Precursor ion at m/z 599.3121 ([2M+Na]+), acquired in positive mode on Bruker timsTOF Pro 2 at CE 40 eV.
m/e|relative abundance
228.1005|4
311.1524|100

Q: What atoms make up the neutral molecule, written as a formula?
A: C12H24N4O2S
